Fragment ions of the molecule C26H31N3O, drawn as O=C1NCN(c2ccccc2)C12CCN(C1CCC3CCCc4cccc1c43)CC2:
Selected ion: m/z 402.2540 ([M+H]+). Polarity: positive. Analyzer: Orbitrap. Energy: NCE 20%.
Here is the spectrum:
small (up to 5%): 402.2540 [C26H32N3O+]
medium (5 to 30%): 127.0866 [C6H11N2O+]
large (over 30%): 171.1170 [C13H15+]	232.1448 [C13H18N3O+]
